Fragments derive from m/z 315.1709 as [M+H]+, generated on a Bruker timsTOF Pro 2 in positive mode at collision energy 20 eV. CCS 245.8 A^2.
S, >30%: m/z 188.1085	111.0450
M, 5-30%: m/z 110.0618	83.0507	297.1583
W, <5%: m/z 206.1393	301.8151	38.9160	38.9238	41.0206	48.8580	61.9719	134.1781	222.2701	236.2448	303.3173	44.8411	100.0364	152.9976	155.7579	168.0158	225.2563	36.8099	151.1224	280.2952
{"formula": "C18H22N2O3", "smiles": "N(Cc1ccc(CO)o1)C(C)c1cccc(N2CCCC2=O)c1"}
